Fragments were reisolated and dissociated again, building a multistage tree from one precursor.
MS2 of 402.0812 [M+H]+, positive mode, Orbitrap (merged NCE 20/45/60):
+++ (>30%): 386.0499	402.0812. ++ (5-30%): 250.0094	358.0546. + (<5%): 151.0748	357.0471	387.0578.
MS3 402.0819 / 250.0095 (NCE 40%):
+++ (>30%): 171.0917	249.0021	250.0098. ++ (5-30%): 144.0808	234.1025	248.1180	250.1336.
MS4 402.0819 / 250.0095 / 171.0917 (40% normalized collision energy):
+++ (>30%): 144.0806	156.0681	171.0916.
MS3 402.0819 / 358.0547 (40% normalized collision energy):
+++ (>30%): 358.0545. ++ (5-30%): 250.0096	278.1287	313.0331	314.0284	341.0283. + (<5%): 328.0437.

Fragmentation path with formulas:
C19H21BrN3O2+, minus C8H10NO2 gives C11H11BrN2+, minus Br gives C11H11N2+
C19H21BrN3O2+, minus C2H4O gives C17H17BrN3O+
Formula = C19H20BrN3O2
Smiles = COc1ccc(Nc2cc(C)nc3c(C)cc(Br)c(N)c23)cc1OC
